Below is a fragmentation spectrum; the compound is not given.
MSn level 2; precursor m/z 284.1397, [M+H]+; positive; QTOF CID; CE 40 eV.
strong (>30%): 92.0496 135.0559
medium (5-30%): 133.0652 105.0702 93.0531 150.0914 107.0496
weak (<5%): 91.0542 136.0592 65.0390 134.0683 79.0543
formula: C16H17N3O2
groups: urea; benzene ring; pyridine
smiles: O1CCN(C(=O)NCc2ccccn2)Cc2ccccc21
name: N-[(pyridin-2-yl)methyl]-2,3,4,5-tetrahydro-1,4-benzoxazepine-4-carboxamide
